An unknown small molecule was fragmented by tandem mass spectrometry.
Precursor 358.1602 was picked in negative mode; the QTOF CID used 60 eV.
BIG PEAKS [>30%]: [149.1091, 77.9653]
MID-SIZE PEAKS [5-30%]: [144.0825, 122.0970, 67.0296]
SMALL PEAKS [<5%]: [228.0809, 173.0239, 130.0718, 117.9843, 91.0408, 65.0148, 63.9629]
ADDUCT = [M-H]-
FORMULA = C19H25N3O2S
NAME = 1-cyclohexyl-N-(5-methyl-2,3-dihydro-1H-inden-1-yl)-1H-pyrazole-4-sulfonamide
SMILES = Cc1ccc2c(c1)CCC2NS(=O)(=O)c1cnn(C2CCCCC2)c1
